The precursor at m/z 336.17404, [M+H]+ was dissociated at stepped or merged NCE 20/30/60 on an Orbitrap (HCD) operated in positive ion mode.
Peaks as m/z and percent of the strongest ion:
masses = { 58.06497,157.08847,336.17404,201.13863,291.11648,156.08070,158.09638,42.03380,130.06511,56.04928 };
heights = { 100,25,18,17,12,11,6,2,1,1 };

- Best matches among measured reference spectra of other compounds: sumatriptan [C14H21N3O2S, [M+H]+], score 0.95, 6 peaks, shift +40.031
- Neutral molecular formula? C17H25N3O2S
- Composition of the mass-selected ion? C17H26N3O2S+
- Which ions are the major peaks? 291.11648 C15H19N2O2S+, 201.13863 C13H17N2+, 157.08847 C11H11N+, 156.08070 C11H10N+, 58.06497 C3H8N+
- Superclass/class: Indoles and derivatives / Tryptamines and derivatives
- SMILES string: CN(C)CCc1c[nH]c2ccc(CS(=O)(=O)N3CCCC3)cc12
- Name: Almotriptan
